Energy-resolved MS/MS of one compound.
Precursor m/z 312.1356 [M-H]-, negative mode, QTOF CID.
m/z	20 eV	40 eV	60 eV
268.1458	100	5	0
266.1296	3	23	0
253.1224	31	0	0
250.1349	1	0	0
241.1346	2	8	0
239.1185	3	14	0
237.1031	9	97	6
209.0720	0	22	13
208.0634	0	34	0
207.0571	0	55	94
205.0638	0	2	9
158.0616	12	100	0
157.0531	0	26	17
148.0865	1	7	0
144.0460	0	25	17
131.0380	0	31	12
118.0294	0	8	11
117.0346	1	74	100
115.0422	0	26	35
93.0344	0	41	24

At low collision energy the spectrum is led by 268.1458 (C16H18N3O-); at high energy, 117.0346 (C8H5O-) takes over.
Based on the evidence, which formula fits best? C17H19N3O3. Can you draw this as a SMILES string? CCn1cc(CN(C)Cc2c(C(=O)O)oc3ccccc23)cn1.
